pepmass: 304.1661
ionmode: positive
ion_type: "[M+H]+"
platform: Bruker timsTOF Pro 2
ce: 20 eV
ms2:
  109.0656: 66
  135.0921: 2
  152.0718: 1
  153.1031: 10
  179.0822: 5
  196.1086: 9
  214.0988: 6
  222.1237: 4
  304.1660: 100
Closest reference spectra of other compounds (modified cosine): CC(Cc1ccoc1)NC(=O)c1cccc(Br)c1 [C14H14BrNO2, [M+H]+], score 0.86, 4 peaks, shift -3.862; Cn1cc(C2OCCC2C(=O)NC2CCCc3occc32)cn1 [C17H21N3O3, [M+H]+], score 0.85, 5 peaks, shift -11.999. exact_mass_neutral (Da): 303.1583. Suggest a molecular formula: C16H21N3O3. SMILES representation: Cc1ccc(C(C)NC(=O)C2CCOC2c2ccnn2C)o1.
